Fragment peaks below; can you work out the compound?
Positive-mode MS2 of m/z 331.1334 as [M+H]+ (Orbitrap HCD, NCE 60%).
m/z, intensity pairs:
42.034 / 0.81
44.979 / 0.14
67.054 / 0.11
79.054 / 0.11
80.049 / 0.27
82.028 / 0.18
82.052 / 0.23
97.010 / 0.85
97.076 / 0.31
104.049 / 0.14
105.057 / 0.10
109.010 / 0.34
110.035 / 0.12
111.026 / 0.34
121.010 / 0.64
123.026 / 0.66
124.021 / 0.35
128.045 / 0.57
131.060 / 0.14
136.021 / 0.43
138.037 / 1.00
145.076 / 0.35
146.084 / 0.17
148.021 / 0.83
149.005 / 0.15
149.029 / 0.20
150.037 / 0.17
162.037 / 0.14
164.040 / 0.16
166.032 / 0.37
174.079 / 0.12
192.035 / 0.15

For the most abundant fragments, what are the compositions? 138.037 C7H8NS+, 136.021 C7H6NS+, 124.021 C6H6NS+, 111.026 C6H7S+, 109.010 C6H5S+, 97.076 C5H9N2+, 97.010 C5H5S+, 42.034 C2H4N+. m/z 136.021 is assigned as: C7H6NS+. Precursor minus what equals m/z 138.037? C8H11N5O. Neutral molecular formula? C15H18N6OS. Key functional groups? amide, thiophene, pyrazole. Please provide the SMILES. Cc1cc(C)n(C(CNC(=O)c2cn(C)nn2)c2cccs2)n1.
